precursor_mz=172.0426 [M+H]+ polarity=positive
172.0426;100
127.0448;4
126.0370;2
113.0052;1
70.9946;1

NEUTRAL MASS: 171.0354
FORMULA: C7H9NO2S
FRAGMENTS: 127.0448 C6H9NS+
SMILES: Cc1nc(C)c(CC(=O)O)s1
INSTRUMENT: Orbitrap ID-X
COLLISION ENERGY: 20% (normalized)
